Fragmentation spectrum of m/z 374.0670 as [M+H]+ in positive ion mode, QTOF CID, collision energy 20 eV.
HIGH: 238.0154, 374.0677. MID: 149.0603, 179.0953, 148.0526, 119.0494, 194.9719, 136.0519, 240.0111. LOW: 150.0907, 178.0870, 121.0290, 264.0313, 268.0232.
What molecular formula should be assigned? C16H14F3NO4S. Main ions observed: 238.0154 C8H7F3NO2S+; 194.9719 C6H2F3O2S+; 150.0907 C9H12NO+; 136.0519 C8H8O2+; 119.0494 C8H7O+. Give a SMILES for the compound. CN(CC1COc2ccccc2O1)S(=O)(=O)c1ccc(F)c(F)c1F.
